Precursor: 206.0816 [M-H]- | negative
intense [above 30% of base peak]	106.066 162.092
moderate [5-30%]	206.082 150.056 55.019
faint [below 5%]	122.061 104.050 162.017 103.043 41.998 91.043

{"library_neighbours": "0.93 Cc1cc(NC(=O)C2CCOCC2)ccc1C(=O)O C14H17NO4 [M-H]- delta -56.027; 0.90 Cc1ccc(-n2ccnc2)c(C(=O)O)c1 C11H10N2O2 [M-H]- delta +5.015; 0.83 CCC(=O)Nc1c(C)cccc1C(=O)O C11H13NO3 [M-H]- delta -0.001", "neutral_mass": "207.0895", "candidate_formulas": "C6H14ClN5O (+0.9 ppm), C5H14N5O2P (+1.8 ppm), C9H15F2NS (-2.2 ppm), C11H13NO3 (-3.2 ppm)", "formula": "C11H13NO3", "fragments": "162.092 C10H12NO-; 150.056 C8H8NO2-; 122.061 C7H8NO-; 106.066 C7H8N-; 55.019 C3H3O-", "smiles": "CCC(=O)Nc1ccc(C)cc1C(=O)O", "instrument": "Orbitrap ID-X, MSn scans merged into one pseudo-MS2", "collision_energy": "merged NCE 20/30/40/60"}
